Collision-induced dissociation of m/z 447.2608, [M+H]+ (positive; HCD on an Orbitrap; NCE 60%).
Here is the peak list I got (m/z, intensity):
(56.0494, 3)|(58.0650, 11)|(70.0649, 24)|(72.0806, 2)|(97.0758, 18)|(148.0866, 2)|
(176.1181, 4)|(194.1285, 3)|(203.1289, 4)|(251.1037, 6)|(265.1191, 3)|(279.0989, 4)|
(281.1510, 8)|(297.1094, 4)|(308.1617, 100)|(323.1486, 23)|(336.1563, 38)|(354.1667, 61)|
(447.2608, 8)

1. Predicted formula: C24H30N8O
2. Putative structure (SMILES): CN1CCN(c2ccc(Nc3ncc4cc5n(c4n3)C3(CCCCC3)CNC5=O)nc2)CC1
3. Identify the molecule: Trilaciclib
